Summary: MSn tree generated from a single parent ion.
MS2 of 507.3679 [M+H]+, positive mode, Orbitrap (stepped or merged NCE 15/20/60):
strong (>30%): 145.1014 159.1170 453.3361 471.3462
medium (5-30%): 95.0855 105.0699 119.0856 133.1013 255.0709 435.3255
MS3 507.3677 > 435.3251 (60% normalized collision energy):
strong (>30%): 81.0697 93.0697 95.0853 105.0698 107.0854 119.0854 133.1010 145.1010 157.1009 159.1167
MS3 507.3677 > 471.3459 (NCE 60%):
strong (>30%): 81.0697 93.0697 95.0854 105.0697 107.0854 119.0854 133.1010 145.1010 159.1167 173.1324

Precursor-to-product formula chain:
C30H51O6+ -(H8O4)-> C30H43O2+
C30H51O6+ -(H4O2)-> C30H47O4+
Q: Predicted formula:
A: C30H50O6
Q: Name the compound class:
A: Prenol lipids
Q: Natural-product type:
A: Terpenoids > Triterpenoids
Q: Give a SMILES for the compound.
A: CC1(C)CC2C3=CCC4C5(C)CCC(O)C(C)(CO)C5CCC4(C)C3(C)CC(O)C2(CO)C(O)C1O
Q: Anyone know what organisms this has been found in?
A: Gymnema sylvestre, Camellia sasanqua and others
